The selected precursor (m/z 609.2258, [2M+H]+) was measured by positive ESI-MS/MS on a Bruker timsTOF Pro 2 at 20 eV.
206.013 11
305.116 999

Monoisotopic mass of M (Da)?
304.1091
Neutral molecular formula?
C15H17ClN4O
